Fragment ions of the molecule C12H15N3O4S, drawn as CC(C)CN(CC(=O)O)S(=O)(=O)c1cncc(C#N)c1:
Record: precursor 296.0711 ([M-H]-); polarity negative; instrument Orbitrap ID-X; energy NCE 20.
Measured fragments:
large [>30%] at m/z 166.9912 [C6H3N2O2S-].
medium [5-30%] at m/z 64.9698 [HO2S-], 103.0297 [C6H3N2-], 252.0807 [C11H14N3O2S-].
small [<5%] at m/z 188.1186, 238.0650 [C10H12N3O2S-], 296.0706 [C12H14N3O4S-].
